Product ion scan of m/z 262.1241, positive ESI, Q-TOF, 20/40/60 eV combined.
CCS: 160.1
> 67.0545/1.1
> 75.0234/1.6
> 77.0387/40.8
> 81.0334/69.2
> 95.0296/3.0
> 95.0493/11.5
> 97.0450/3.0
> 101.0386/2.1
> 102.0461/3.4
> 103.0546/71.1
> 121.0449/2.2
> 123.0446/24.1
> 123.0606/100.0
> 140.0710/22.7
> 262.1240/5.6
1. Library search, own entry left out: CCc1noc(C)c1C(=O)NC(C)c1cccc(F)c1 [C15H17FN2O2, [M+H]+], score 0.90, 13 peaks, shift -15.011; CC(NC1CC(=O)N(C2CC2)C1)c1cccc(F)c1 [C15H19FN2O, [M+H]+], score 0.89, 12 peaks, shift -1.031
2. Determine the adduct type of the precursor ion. [M+H]+
3. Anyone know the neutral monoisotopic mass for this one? 261.1165
4. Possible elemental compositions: C15H16FNO2 (+1.2 ppm), C8H16FN7S (-1.4 ppm), C12H17F2NO3 (-3.2 ppm), C10H17ClFN5 (+4.5 ppm), C10H16F5NO (+6.2 ppm); 13 CHNOPSFCl formulas within 10 ppm
5. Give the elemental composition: C15H16FNO2
6. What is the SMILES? CC(NC(=O)CCc1ccco1)c1cccc(F)c1
